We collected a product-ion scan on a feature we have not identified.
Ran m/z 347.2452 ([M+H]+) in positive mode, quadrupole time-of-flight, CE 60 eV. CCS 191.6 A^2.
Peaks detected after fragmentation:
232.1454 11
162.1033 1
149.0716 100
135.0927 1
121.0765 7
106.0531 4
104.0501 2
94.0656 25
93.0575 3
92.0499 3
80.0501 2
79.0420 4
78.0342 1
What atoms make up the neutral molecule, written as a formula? C19H30N4O2. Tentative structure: CC1CN(CC2CCCN2C(=O)c2ccc(N(C)C)nc2)CC(C)O1. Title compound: 5-{2-[(2,6-dimethylmorpholin-4-yl)methyl]pyrrolidine-1-carbonyl}-N,N-dimethylpyridin-2-amine.
